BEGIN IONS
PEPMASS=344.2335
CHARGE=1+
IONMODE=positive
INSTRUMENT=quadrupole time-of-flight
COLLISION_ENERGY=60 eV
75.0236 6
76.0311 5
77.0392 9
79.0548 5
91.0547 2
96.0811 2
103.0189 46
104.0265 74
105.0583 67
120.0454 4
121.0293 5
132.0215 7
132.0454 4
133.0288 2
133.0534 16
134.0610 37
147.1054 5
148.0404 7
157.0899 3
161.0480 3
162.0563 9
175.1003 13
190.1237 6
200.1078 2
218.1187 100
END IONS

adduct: [M+H]+
formula: C20H29N3O2
smiles: CC(C)(C)CNC(=O)c1ccc(C(=O)N2CCCC3CNCC32)cc1
name: 4-[(4aS,7aS)-octahydro-1H-pyrrolo[3,4-b]pyridine-1-carbonyl]-N-(2,2-dimethylpropyl)benzamide
